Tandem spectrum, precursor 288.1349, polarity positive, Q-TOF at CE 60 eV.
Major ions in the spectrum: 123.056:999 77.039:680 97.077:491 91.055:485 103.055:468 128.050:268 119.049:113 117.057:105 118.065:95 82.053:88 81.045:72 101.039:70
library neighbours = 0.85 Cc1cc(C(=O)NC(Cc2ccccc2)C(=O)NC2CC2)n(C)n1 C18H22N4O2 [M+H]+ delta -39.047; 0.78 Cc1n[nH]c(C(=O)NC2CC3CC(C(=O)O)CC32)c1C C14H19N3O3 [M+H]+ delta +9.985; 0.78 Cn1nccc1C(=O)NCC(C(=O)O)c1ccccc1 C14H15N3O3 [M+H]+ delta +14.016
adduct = [M+H]+
candidate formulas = C15H17N3O3 (+2.2 ppm), C14H22ClNO3 (-4.2 ppm), C12H21ClF3NO (+4.3 ppm), C9H22ClN3O5 (+9.8 ppm); 28 CHNOPSFCl formulas within 10 ppm
formula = C15H17N3O3
fragments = 123.056 C6H7N2O+; 103.055 C8H7+; 97.077 C5H9N2+; 91.055 C7H7+; 77.039 C6H5+
diagnostic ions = 91.055 = benzyl/tropylium, 77.039 = phenyl
smiles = Cc1cc(C(=O)Nc2cccc(C(C)C(=O)O)c2)n(C)n1
